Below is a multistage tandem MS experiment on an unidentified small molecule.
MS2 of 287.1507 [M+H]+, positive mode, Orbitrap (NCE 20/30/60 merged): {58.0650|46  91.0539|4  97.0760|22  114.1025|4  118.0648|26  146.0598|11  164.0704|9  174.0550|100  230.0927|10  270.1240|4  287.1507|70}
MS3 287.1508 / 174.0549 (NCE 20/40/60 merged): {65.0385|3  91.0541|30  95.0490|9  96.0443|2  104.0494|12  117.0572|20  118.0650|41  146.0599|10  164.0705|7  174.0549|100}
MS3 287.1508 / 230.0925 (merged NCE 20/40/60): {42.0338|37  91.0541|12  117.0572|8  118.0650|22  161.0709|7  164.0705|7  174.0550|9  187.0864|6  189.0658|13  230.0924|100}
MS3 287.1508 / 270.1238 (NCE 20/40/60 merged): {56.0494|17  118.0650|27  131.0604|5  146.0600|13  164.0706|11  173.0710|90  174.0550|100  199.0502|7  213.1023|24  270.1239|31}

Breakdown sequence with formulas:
C15H19N4O2+, minus C3H7N gives C12H12N3O2+
C15H19N4O2+, minus H3N gives C15H16N3O2+
{"formula": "C15H18N4O2", "smiles": "CNC(C)Cc1noc(-c2ccc3c(c2)CCC(=O)N3)n1", "name": "6-{3-[2-(methylamino)propyl]-1,2,4-oxadiazol-5-yl}-1,2,3,4-tetrahydroquinolin-2-one"}
